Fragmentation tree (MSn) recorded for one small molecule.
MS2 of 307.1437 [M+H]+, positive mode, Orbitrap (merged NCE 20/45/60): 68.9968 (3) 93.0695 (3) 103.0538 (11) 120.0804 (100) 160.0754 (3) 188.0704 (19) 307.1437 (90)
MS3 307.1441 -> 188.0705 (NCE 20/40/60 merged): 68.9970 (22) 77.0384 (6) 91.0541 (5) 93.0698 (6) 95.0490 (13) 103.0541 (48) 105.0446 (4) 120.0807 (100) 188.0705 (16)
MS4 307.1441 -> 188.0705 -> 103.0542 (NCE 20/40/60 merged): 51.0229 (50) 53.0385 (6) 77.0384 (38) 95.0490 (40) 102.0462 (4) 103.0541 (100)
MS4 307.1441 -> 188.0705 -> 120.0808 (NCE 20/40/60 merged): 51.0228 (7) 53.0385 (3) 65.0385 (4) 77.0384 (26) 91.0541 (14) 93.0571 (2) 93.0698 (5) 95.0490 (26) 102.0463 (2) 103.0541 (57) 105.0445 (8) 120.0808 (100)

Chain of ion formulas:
C19H19N2O2+ -(C8H9N)-> C11H10NO2+ -(C3H3NO2)-> C8H7+
C19H19N2O2+ -(C8H9N)-> C11H10NO2+ -(C3O2)-> C8H10N+
Provide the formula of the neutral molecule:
C19H18N2O2
2D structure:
c1ccc(C2COC(CC3=NC(c4ccccc4)CO3)=N2)cc1
